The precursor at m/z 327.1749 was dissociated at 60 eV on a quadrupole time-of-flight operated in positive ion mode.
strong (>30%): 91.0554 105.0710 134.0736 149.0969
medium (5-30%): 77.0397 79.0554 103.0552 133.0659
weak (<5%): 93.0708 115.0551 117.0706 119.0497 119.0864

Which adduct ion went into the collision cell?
[M+H]+
Formula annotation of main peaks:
149.0969 C10H13O+, 134.0736 C9H10O+, 133.0659 C9H9O+, 119.0864 C9H11+, 105.0710 C8H9+, 103.0552 C8H7+, 91.0554 C7H7+, 77.0397 C6H5+
Note: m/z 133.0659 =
C9H9O+
Assigned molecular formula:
C16H26N2O3S
Number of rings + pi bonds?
5
Predicted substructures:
methoxy, tertiary amine, sulfonamide, benzene ring, pyrrolidine
Proposed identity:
N-ethyl-1-[(4-methoxy-3,5-dimethylphenyl)methyl]pyrrolidine-3-sulfonamide
Annotated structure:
CCNS(=O)(=O)C1CCN(Cc2cc(C)c(OC)c(C)c2)C1
